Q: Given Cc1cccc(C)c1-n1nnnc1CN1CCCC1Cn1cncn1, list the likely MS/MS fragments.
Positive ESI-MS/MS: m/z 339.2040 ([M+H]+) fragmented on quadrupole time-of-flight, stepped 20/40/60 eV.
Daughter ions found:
96.0812; I=999 (C6H10N+)
165.1144; I=692 (C8H13N4+)
159.0924; I=64
270.1721; I=35 (C15H20N5+)
94.0656; I=25 (C6H8N+)
242.1662; I=23
130.0654; I=23
CCS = 179.9
